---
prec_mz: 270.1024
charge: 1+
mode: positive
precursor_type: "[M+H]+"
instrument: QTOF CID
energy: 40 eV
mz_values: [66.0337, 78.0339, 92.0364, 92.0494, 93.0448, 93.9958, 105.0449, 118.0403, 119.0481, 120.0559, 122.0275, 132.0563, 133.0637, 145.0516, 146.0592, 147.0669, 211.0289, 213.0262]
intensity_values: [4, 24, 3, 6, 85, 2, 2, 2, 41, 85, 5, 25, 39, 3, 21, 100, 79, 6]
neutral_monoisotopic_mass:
269.0946
Assign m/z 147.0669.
C7H7N4+
Going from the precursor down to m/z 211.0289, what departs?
C3H9N
Molecular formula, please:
C10H15N5O2S
2D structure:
CCN(C)S(=O)(=O)NCc1nnc2ccccn12
